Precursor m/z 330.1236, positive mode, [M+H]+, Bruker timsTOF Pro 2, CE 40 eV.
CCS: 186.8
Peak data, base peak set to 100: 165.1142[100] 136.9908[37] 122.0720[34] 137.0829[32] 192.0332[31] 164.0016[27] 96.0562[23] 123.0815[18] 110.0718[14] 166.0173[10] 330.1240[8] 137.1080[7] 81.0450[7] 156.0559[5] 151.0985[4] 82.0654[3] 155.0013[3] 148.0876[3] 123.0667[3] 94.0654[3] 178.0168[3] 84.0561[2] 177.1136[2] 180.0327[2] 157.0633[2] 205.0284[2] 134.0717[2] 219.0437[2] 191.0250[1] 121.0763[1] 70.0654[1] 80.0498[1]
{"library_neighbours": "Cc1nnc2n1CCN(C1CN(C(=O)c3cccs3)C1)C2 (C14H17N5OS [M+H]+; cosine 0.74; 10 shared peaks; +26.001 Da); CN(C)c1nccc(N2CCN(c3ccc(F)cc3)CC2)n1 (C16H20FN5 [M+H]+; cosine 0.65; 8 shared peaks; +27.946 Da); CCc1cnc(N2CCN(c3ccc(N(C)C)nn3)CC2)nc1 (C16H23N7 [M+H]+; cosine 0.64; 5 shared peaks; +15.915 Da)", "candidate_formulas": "C13H25Cl2NO4 (+0.8 ppm), C15H16ClN7 (+2.3 ppm), C13H15N9S (-2.4 ppm), C15H21FNO4P (-8.8 ppm); 56 CHNOPSFCl formulas within 10 ppm", "formula": "C15H16ClN7", "fragments": "192.0332 C9H7ClN3+; 165.1142 C8H13N4+; 164.0016 C7H3ClN3+; 137.0829 C6H9N4+; 136.9908 C6H2ClN2+; 123.0815 C6H9N3+; 122.0720 C6H8N3+; 96.0562 C4H6N3+", "groups": "tertiary amine; nitrile; pyridine; aryl chloride", "smiles": "Cc1nnc2n1CCN(C1CN(c3ncc(C#N)cc3Cl)C1)C2"}
